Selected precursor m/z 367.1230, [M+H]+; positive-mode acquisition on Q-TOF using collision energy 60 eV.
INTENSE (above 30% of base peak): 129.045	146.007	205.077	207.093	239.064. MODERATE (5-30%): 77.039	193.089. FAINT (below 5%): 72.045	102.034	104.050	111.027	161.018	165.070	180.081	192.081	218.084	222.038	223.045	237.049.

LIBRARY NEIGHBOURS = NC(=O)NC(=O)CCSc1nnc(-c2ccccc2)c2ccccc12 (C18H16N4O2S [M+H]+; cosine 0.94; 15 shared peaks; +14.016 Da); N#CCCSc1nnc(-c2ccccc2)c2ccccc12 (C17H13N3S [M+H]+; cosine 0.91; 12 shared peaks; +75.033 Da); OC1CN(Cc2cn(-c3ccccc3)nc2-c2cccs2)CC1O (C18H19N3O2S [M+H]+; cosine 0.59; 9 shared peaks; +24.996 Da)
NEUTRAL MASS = 366.1150
CANDIDATE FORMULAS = C19H24ClO3P (+1.5 ppm), C19H18N4O2S (+1.8 ppm), C26H19Cl (-4.9 ppm); 123 CHNOPSFCl formulas within 10 ppm
FORMULA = C19H18N4O2S
FRAGMENTS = 239.064 C14H11N2S+; 207.093 C14H11N2+; 205.077 C14H9N2+; 146.007 C8H4NS+; 129.045 C8H5N2+; 77.039 C6H5+; 72.045 C3H6NO+
SMILES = C(=O)(NC)NC(=O)CCSc1nnc(-c2ccccc2)c2ccccc12
